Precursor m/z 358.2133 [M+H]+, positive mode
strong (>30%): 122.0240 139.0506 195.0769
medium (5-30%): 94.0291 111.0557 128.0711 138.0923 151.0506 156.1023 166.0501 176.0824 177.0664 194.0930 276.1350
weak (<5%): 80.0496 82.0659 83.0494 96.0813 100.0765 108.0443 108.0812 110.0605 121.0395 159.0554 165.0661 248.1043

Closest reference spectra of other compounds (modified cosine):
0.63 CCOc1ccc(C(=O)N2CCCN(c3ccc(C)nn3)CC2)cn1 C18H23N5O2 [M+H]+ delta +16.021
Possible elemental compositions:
C15H30F3N3OS (-0.4 ppm), C20H27N3O3 (+2.2 ppm), C10H25F2N9O3 (+3.3 ppm), C13H24FN9O2 (+6.5 ppm), C17H29ClFN5 (-9.9 ppm); 41 CHNOPSFCl formulas within 10 ppm
From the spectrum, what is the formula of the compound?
C20H27N3O3
What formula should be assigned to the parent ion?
C20H28N3O3+
Which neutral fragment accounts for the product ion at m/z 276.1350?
C6H10
Annotated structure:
C1(NC(=O)C2CCC2)CN(C(=O)c2ccnc(OC3CCCCC3)c2)C1
Instrument:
Bruker timsTOF Pro 2
Which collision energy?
40 eV
CCS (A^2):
191.2
